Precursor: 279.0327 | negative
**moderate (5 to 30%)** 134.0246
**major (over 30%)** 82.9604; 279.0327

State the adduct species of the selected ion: [M-H]-. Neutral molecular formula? C16H9ClN2O. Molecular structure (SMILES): Oc1c(Cl)c2nc3ccccc3nc2c2ccccc12. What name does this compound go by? 6-chlorobenzo[a]phenazin-5-ol. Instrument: Orbitrap ID-X. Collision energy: NCE 60%.
